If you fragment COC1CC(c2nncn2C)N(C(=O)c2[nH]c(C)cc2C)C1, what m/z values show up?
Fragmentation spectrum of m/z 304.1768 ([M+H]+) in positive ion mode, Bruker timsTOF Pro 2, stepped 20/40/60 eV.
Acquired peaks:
mz,intensity,formula
304.178,4,C15H22N5O2+
183.125,100,C8H15N4O+
122.061,81,C7H8NO+
100.076,41,C5H10NO+
94.066,11,C6H8N+
84.056,83,C3H6N3+
68.050,5,C4H6N+
Ion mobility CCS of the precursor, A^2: 173.8
